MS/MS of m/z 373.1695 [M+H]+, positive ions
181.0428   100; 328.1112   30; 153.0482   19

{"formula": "C19H24N4O2S", "neutral_losses": "C2H7N (dimethylamine or ethylamine) to 328.1112", "groups": "amide, benzene ring, pyrrolidine, thiazole", "smiles": "CN(C)C(=O)C(Cc1ccccc1)NC(=O)C1CCCN1c1nccs1", "instrument": "Orbitrap ID-X", "collision_energy": "20% (normalized)"}
